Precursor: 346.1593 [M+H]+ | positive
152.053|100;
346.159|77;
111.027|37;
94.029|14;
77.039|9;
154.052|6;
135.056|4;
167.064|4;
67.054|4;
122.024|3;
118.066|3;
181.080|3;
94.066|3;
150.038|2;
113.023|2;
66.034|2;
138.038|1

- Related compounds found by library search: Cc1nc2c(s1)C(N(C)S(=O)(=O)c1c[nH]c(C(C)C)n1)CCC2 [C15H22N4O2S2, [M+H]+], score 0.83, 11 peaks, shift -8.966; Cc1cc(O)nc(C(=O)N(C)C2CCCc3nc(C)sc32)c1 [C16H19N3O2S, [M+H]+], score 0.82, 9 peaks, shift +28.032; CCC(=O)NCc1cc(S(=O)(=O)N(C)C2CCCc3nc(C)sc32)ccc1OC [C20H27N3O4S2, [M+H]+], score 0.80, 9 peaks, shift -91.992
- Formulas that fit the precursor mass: C18H23N3O2S (+2.7 ppm), C10H19F4N7O2 (-4.7 ppm), C23H23NS (-9.0 ppm); 59 CHNOPSFCl formulas within 10 ppm
- Which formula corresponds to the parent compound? C18H23N3O2S
- Please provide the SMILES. Cc1nc2c(s1)C(N(C)C(=O)c1cccc(OC(C)C)n1)CCC2
- Instrument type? Bruker timsTOF Pro 2
- CE: stepped 20/40/60 eV
- Collision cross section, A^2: 186.7
